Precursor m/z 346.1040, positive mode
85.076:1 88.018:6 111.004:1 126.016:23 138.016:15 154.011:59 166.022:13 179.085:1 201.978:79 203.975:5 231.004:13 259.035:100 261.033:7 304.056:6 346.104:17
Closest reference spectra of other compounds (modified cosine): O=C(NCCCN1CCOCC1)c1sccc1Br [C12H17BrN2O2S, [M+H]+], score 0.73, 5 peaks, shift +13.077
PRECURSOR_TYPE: [M+H]+
Monoisotopic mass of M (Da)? 345.0959
Candidate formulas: C14H17F2N3O3S (+2.5 ppm), C14H20FN3O2S2 (-4.0 ppm), C13H25ClFNO2S2 (-9.3 ppm); 80 CHNOPSFCl formulas within 10 ppm
Best-fit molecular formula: C14H17F2N3O3S
Assign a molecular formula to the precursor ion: C14H18F2N3O3S+
Formula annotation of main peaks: 259.035 C10H9F2N2O2S+; 201.978 C7H2F2NO2S+; 138.016 C7H2F2N+
Substructure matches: amide, nitrile, sulfonamide, benzene ring, aryl fluoride
Deduced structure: CCN(CC(=O)NC(C)C)S(=O)(=O)c1c(F)cc(C#N)cc1F
Annotated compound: 2-(N-ethyl-4-cyano-2,6-difluorobenzenesulfonamido)-N-(propan-2-yl)acetamide
Instrument: Bruker timsTOF Pro 2
Which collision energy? 20/40/60 eV combined
Collision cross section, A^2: 176.2
